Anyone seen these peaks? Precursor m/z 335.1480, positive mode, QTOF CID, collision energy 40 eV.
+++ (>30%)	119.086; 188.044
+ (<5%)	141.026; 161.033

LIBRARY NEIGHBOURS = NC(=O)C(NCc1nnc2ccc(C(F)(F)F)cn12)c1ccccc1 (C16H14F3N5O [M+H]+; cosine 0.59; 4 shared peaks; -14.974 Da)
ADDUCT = [M+H]+
CANDIDATE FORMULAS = C17H17F3N4 (+0.6 ppm), C11H19FN6O5 (+1.9 ppm), C12H15FN10O (-2.1 ppm), C10H22F3N4O3P (+7.7 ppm); 59 CHNOPSFCl formulas within 10 ppm
FORMULA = C17H17F3N4
SMILES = Cc1cc(C)cc(CNCc2nnc3ccc(C(F)(F)F)cn23)c1
NAME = [(3,5-dimethylphenyl)methyl]({[6-(trifluoromethyl)-[1,2,4]triazolo[4,3-a]pyridin-3-yl]methyl})amine
